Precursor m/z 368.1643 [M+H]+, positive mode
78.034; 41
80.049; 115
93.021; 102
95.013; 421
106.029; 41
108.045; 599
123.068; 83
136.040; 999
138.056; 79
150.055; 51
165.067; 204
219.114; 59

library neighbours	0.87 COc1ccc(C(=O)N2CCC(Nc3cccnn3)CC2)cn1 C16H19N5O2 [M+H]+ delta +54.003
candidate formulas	C17H25N3O4S (+1.2 ppm), C19H27Cl2N3 (-3.2 ppm), C18H26FN3S2 (+4.9 ppm), C18H26NO5P (+5.9 ppm); 70 CHNOPSFCl formulas within 10 ppm
formula	C17H25N3O4S
smiles	COc1ccc(C(=O)N2CCCC(S(=O)(=O)NC3CCCC3)C2)cn1
instrument	Bruker timsTOF Pro 2
collision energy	60 eV
ccs	187.0
